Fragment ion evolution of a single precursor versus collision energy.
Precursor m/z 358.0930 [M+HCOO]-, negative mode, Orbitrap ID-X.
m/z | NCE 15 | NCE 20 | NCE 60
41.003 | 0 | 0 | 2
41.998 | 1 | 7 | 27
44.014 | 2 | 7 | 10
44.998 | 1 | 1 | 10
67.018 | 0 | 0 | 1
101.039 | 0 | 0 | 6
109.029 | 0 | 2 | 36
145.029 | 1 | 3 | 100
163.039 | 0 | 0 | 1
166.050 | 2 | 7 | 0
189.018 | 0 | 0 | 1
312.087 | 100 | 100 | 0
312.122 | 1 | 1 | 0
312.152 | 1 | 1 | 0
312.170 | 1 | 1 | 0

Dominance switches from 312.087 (C17H14NO5-) to 145.029 (C9H5O2-) across the collision energy range.
{"formula": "C17H15NO5", "smiles": "O=C(NCCC(O)c1ccco1)c1cc(=O)c2ccccc2o1"}
